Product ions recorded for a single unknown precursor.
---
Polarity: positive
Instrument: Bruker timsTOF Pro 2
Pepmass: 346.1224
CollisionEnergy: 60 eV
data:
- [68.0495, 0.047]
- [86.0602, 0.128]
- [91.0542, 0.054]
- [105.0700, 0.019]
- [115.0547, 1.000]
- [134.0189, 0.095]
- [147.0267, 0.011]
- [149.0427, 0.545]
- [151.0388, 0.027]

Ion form [M+H]+; neutral M computed as 346.1224 - 1.0073 = 345.1151.
Elemental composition C17H19N3O3S (+1.2 ppm, RDBE 10), picked from 72 formulas within 10 ppm.
Fragment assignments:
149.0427 C9H9S+, loss of C8H11N3O3
134.0189 C8H6S+, loss of C9H14N3O3
115.0547 C9H7+, loss of C8H13N3O3S
91.0542 C7H7+, loss of C10H13N3O3S; benzyl/tropylium
86.0602 C4H8NO+, loss of C13H12N2O2S
68.0495 C4H6N+, loss of C13H14N2O3S
Structural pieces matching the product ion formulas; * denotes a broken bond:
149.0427 *C1SCCc2ccccc21
134.0189 *SCCc1ccccc1*
91.0542 *Cc1ccccc1*
86.0602 *C1CC(O)CN1*
All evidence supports C17H19N3O3S with the connectivity Cc1noc(C2CC(O)CN2C(=O)C2SCCc3ccccc32)n1.
